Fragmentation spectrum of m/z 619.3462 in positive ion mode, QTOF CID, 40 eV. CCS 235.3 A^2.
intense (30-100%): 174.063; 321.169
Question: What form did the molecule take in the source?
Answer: [2M+Na]+
Question: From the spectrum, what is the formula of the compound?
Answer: C17H22N4O
Question: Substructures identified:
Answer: urea; benzene ring; pyrazole
Question: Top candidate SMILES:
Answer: CC(NC(=O)NCC1CC1c1ccccc1)c1ccn(C)n1
